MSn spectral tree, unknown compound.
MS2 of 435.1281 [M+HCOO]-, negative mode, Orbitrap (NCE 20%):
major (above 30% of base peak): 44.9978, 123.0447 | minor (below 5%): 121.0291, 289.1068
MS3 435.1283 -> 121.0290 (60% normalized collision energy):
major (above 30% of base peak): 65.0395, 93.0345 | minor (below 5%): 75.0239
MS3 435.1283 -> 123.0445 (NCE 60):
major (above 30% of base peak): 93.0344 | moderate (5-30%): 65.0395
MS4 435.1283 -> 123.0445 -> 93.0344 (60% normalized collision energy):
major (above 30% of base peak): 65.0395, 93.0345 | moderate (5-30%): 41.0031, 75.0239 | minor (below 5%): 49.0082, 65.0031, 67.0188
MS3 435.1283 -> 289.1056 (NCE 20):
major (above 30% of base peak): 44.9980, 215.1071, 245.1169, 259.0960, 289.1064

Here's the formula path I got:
C21H23O10- -(C14H18O8)-> C7H5O2-
C21H23O10- -(C14H16O8)-> C7H7O2- -(CH2O)-> C6H5O-
Question: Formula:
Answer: C20H22O8
Question: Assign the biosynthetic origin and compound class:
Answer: Shikimates and Phenylpropanoids > Phenolic acids (C6-C1) > Simple phenolic acids
Question: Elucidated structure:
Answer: O=C(OCC1OC(Oc2ccccc2CO)C(O)C(O)C1O)c1ccccc1
Question: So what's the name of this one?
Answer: Populin
Question: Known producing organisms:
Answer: Populus tremuloides, Populus tremula, among others
